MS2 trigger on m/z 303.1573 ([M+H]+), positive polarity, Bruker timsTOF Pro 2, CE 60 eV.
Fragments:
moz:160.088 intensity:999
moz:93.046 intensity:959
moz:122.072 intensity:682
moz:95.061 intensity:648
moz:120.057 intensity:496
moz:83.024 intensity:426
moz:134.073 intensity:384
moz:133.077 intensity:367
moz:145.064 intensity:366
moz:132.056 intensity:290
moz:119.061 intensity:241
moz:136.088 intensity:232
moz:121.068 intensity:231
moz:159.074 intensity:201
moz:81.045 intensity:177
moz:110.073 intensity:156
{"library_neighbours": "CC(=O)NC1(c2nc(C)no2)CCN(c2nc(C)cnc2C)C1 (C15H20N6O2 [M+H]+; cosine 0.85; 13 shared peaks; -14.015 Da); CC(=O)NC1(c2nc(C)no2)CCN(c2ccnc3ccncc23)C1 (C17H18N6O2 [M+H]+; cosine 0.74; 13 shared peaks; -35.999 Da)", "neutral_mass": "302.1491", "formula": "C14H18N6O2", "smiles": "CC(=O)NC1(c2nc(C)no2)CCN(c2nccnc2C)C1"}
